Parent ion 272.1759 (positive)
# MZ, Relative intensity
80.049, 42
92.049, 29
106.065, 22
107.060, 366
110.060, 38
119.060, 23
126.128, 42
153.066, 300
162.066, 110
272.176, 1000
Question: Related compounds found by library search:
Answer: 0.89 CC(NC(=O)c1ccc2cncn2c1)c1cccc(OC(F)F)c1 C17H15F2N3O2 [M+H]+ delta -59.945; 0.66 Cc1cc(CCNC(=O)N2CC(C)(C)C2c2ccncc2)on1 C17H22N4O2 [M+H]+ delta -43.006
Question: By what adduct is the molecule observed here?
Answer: [M+H]+
Question: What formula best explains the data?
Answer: C16H21N3O
Question: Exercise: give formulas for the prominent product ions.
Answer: 162.066 C8H8N3O+; 126.128 C8H16N+; 110.060 C6H8NO+; 80.049 C5H6N+
Question: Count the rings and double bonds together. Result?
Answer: 8
Question: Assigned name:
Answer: N-(4,4-dimethylcyclohexyl)imidazo[1,5-a]pyridine-6-carboxamide
Question: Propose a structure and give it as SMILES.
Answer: CC1(C)CCC(NC(=O)c2ccc3cncn3c2)CC1
Question: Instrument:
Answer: Orbitrap ID-X
Question: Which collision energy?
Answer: NCE 20/45/60 merged
